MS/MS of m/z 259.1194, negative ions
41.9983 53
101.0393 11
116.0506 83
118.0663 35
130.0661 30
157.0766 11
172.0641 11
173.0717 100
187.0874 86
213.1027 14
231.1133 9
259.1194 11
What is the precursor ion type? [M-H]-. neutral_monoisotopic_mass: 260.1273. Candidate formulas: C13H16N4O2 (-2.5 ppm), C8H16F4N4O (+2.5 ppm), C12H20O6 (+2.6 ppm); 6 CHNOPSFCl formulas within 5 ppm. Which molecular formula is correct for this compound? C13H16N4O2. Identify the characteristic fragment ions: 41.9983 = cyanate. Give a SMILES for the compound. CC(O)CNC(=O)Cn1cc(-c2ccccc2)nn1. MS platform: Orbitrap ID-X, MSn scans merged into one pseudo-MS2. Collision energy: NCE 20/30/40/60 merged.
